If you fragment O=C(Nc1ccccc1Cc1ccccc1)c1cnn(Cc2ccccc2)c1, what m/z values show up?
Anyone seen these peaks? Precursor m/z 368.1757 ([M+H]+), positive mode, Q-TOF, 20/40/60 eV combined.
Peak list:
{"masses": [91.0549,132.0450,185.0718,249.1393,290.1292,368.1771], "heights": [1000,44,433,96,21,743], "label": ["C7H7+","C8H6NO+","C11H9N2O+","","C18H16N3O+","C24H22N3O+"]}
Ion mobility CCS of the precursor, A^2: 187.9
